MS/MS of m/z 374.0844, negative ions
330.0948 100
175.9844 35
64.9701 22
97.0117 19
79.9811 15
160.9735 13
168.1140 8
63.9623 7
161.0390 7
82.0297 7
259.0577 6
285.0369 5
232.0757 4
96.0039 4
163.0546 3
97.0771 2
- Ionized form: [M-H]-
- What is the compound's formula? C14H21N3O5S2
- Exercise: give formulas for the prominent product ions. 330.0948 C13H20N3O3S2-; 175.9844 C5H6NO2S2-; 168.1140 C8H14N3O-; 160.9735 C5H5O2S2-; 97.0117 C5H5S-; 79.9811 H2NO2S-; 64.9701 HO2S-; 63.9623 O2S-
- What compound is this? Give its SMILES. CCNC(=O)CN1CCN(S(=O)(=O)c2cc(C(=O)O)sc2C)CC1
- Instrument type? Orbitrap ID-X, MSn scans merged into one pseudo-MS2
- CE: merged NCE 15/20/40/60
